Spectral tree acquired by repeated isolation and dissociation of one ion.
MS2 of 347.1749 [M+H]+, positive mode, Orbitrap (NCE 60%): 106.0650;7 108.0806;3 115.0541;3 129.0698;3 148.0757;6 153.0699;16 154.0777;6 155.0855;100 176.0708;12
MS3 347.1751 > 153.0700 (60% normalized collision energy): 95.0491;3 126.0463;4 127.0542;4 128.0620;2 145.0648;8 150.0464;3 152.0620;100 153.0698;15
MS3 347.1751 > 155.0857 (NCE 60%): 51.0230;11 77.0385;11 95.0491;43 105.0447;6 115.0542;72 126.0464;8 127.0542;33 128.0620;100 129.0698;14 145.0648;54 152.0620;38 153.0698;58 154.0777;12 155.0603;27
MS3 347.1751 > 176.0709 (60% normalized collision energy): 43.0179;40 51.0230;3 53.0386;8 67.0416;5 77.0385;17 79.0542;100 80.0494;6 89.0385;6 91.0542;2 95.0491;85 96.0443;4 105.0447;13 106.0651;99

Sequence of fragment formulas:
C22H23N2O2+ -(C10H14N2O2)-> C12H9+
C22H23N2O2+ -(C10H12N2O2)-> C12H11+
C22H23N2O2+ -(C12H13N)-> C10H10NO2+
1. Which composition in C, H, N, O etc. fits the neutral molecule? C22H22N2O2
2. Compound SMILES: c1cc(C)c(C(=O)NC(C)c2cccc3ccccc23)cc1NC(C)=O
3. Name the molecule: PLpro inhibitor
